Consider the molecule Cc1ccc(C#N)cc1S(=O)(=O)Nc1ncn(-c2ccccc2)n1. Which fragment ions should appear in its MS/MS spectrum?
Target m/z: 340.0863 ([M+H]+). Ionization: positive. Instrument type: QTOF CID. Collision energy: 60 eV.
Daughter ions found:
strong (>30%): 91.042
medium (5-30%): 77.039 [C6H5+] 104.050 [C7H6N+] 106.053 133.064 160.074
weak (<5%): 63.023 79.042 118.053 119.061 132.057
